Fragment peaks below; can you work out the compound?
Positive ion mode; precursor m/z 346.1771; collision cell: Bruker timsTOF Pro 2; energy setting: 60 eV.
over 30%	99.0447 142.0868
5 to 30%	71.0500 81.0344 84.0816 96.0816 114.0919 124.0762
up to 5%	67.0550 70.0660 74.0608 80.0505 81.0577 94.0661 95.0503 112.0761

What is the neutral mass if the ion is [M+H]+? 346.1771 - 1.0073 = 345.1698 Da.
Mass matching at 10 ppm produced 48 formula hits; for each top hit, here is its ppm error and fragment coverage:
C15H24FN3O5 -0.5 ppm, 100%
C11H23N9O2S +0.8 ppm, 100%
C16H28NO5P -2.0 ppm, 100%
C17H28ClNO4 -2.5 ppm, 100%
C18H23N3O4 +2.8 ppm, 100%
Coverage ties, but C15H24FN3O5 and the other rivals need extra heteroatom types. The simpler C18H23N3O4 is right (+2.8 ppm; RDBE 9).
Explained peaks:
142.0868 C7H12NO2+, loss of C11H12N2O2
124.0762 C7H10NO+, loss of C11H14N2O3
114.0919 C6H12NO+, loss of C12H12N2O3
99.0447 C5H7O2+, loss of C13H17N3O2
96.0816 C6H10N+, loss of C12H14N2O4
84.0816 C5H10N+, loss of C13H14N2O4; tetrahydropyridinium (piperidine type)
81.0344 C5H5O+, loss of C13H19N3O3
71.0500 C4H7O+, loss of C14H17N3O3
Cleaved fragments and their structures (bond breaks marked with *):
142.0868 *CN1CCCC(C(=O)O)C1
114.0919 *C(=O)C1CCCN(*)C1
96.0816 *CN1CCCC(*)C1
84.0816 *C1CCCN(*)C1
Taken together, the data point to 1-[2-(2,2-dimethyl-3-oxo-1,2,3,4-tetrahydroquinoxalin-1-yl)-2-oxoethyl]piperidine-3-carboxylic acid (C18H23N3O4; CC1(C)C(=O)Nc2ccccc2N1C(=O)CN1CCCC(C(=O)O)C1).
